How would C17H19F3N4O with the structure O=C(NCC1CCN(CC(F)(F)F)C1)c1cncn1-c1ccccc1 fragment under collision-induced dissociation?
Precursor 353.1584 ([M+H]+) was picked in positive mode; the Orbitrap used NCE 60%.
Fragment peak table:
+, 0-5%: 91.0541	104.0494	118.0650	164.0681 [C7H9F3N+]	166.0838 [C7H11F3N+]	200.0818 [C11H10N3O+]
++, 5-30%: 143.0603 [C9H7N2+]	145.0759 [C9H9N2+]
+++, 30-100%: 116.0493	171.0552 [C10H7N2O+]
